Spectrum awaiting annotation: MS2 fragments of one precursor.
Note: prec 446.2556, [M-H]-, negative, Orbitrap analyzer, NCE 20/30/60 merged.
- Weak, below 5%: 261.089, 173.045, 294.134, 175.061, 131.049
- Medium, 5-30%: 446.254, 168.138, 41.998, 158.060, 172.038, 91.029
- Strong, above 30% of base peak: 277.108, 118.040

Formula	C26H33N5O2
Smiles	CC(C)C1CCC(C(=O)NC(Cc2ccccc2)C(=O)NCc2nnc3ccccn23)CC1
